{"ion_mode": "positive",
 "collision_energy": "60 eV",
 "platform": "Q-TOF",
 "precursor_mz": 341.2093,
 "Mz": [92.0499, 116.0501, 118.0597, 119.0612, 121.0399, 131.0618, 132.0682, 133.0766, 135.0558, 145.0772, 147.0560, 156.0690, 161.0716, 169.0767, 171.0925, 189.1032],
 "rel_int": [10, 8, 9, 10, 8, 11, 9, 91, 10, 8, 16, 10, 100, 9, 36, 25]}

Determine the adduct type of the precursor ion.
[M+H]+
State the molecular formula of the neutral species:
C18H24N6O
Write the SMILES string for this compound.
O=C(c1cccnc1N1CCCCC1)N1CCCC(n2ccnn2)C1
